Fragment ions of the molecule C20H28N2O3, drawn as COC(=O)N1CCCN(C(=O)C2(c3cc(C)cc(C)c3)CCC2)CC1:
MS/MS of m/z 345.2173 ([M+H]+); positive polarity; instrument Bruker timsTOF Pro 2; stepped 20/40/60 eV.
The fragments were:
(91.0548,8) [C7H7+], (105.0704,3) [C8H9+], (115.0547,4) [C9H7+], (116.0626,6) [C9H8+], (119.0863,7) [C9H11+], (129.0704,10) [C10H9+], (131.0862,46) [C10H11+], (144.0940,11) [C11H12+], (159.1178,100) [C12H15+], (345.2177,11) [C20H29N2O3+]
